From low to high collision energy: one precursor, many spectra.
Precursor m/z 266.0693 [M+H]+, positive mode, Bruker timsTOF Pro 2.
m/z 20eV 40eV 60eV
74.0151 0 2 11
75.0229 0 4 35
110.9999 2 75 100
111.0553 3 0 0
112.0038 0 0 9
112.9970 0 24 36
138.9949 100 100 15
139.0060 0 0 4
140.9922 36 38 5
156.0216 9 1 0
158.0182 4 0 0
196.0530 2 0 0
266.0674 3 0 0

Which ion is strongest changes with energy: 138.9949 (C7H4ClO+) at the low end, 110.9999 (C6H4Cl+) at the high end.
- Which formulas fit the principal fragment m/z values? 138.9949 C7H4ClO+; 110.9999 C6H4Cl+; 75.0229 C6H3+; 74.0151 C6H2+
- Formula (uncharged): C12H12ClN3O2
- Assigned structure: CC(C)(NC(=O)c1ccc(Cl)cc1)c1ncon1
- What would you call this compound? 4-chloro-N-[2-(1,2,4-oxadiazol-3-yl)propan-2-yl]benzamide
